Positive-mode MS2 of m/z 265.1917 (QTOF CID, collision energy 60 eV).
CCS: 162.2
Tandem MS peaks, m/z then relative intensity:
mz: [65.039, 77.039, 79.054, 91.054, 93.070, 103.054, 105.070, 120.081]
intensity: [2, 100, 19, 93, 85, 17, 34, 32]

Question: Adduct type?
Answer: [M+H]+
Question: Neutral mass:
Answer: 264.1838
Question: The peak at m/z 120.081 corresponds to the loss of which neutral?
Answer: C7H15NO2
Question: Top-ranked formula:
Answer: C15H24N2O2
Question: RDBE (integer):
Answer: 5
Question: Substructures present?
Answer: urea; benzene ring
Question: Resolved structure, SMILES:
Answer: C(NC(=O)NC(C)CC)c1ccccc1COCC
Question: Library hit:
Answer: 3-(butan-2-yl)-1-{[2-(ethoxymethyl)phenyl]methyl}urea
